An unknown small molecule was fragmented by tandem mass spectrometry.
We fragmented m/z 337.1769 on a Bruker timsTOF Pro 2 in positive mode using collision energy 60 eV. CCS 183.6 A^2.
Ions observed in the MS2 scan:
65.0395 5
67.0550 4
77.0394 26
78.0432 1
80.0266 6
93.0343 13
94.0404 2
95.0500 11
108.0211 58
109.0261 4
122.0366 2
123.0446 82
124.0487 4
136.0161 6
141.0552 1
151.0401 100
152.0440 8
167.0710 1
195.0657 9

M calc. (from [M+H]+): 337.1769 - 1.0073 = 336.1696 Da
formula_candidates=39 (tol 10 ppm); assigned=C17H24N2O5; error=+3.3 ppm; rdbe=7
Subformula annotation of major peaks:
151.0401 C8H7O3+, loss of C9H18N2O2
123.0446 C7H7O2+, loss of C10H18N2O3
95.0500 C6H7O+, loss of C11H18N2O4
93.0343 C6H5O+, loss of C11H20N2O4
77.0394 C6H5+, loss of C11H20N2O5; phenyl
Assigned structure COc1ccc(C(=O)N2CCN3CCOCC3C2)cc1OCCO; molecular formula C17H24N2O5.
